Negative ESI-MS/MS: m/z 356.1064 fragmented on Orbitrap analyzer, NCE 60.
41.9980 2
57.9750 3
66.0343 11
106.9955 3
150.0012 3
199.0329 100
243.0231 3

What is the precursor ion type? [M-H]-
Formula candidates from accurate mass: C12H20N7O2PS (0.0 ppm), C18H19N3O3S (-2.9 ppm), C18H16FN3O4 (+3.3 ppm); 44 CHNOPSFCl formulas within 5 ppm
What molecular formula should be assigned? C18H19N3O3S
Which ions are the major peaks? 199.0329 C11H7N2S-; 66.0343 C4H4N-
Class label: Amino acids, peptides, and analogues
Substructure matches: carboxylic acid, amide, benzene ring, thiazole
Proposed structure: CCC(C)C(NC(=O)c1ccc2nc(-n3cccc3)sc2c1)C(=O)O
